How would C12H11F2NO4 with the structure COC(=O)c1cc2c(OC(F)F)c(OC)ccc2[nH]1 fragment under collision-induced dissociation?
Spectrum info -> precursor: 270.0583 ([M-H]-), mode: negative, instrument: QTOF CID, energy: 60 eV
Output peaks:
> 30 %: 88.019, 89.027, 117.022, 118.030, 145.017, 146.026, 148.040, 176.036, 204.031 [C10H6NO4-]. 5–30 %: 76.019, 90.035, 116.014. ≤ 5 %: 100.019, 124.040, 132.044 [C8H6NO-], 144.008, 149.048, 159.032 [C9H5NO2-], 160.039 [C9H6NO2-].
